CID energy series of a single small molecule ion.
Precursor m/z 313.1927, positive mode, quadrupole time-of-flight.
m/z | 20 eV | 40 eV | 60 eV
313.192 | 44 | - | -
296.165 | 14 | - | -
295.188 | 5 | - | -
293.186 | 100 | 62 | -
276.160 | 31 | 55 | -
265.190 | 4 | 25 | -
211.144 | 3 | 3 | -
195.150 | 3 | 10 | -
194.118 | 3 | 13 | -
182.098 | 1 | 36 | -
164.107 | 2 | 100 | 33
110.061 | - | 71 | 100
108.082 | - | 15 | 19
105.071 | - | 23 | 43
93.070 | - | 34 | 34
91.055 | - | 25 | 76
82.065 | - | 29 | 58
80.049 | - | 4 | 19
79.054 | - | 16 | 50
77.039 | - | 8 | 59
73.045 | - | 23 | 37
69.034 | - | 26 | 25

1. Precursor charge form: [M+H]+
2. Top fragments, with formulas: 296.165 C16H23FNO3+, 293.186 C16H25N2O3+, 276.160 C16H22NO3+, 265.190 C15H25N2O2+, 194.118 C11H16NO2+, 182.098 C10H13FNO+, 164.107 C10H14NO+, 93.070 C7H9+
3. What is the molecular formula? C16H25FN2O3
4. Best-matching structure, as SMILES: NC(=O)C1CCOC1CC1CCN(C(=O)C2(F)CCC2)CC1
